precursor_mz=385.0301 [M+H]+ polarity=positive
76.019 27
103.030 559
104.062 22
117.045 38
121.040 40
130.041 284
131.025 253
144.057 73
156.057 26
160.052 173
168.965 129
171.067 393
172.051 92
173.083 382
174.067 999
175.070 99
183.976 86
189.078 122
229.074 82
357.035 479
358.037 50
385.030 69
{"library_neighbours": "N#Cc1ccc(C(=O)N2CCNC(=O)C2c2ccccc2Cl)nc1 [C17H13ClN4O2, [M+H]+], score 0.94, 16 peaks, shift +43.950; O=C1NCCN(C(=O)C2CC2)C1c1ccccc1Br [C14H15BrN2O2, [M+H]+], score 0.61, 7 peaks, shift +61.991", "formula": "C17H13BrN4O2", "fragments": "357.035 C16H14BrN4O+; 174.067 C9H8N3O+; 103.030 C6H3N2+", "neutral_losses": "CO (carbon monoxide) to 357.035", "smiles": "N#Cc1ccc(C(=O)N2CCNC(=O)C2c2ccc(Br)cc2)nc1", "instrument": "Bruker timsTOF Pro 2", "collision_energy": "20/40/60 eV combined", "ccs": "185.4"}
